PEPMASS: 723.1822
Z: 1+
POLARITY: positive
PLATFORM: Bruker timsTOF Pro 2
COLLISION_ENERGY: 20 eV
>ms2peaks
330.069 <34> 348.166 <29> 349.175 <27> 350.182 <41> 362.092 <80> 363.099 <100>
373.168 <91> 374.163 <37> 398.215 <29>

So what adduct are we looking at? [2M+H]+. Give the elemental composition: C17H13F2N3O4. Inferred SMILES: COC(=O)c1n[nH]c2ccc(NC(=O)c3ccc(OC(F)F)cc3)cc12.
